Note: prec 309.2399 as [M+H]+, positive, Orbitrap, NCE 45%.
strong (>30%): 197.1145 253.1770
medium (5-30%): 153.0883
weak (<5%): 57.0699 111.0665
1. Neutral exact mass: 308.2325
2. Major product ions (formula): 253.1770 C11H21N6O+, 197.1145 C7H13N6O+, 57.0699 C4H9+
3. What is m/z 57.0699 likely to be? C4H9+
4. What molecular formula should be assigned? C15H28N6O
5. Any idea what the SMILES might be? CCC(C)Nc1nc(NC(C)(C)C)nc(N2CCOCC2)n1
